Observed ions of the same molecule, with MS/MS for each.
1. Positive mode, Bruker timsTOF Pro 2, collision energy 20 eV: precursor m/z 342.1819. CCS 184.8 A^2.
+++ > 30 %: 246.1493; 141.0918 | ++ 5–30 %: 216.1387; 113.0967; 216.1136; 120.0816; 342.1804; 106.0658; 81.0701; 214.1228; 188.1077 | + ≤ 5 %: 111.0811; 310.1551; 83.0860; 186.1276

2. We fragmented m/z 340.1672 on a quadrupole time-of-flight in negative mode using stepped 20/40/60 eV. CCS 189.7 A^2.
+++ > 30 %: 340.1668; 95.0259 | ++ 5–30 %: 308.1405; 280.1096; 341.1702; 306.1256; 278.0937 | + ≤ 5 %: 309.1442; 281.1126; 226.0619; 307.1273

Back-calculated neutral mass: 341.1746 from 342.1819 as [M+H]+; 341.1745 from 340.1672 as [M-H]-.
{"formula": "C19H23N3O3", "fragments": "from the [M-H]- precursor, 308.1405 C18H18N3O2-, 306.1256 C18H16N3O2-, 280.1096 C16H14N3O2-, 278.0937 C16H12N3O2-, 95.0259 C4H3N2O-", "smiles": "COCCC1(C(=O)Nc2cccc(Cn3cccnc3=O)c2)CCC1", "name": "1-(2-methoxyethyl)-N-{3-[(2-oxo-1,2-dihydropyrimidin-1-yl)methyl]phenyl}cyclobutane-1-carboxamide"}
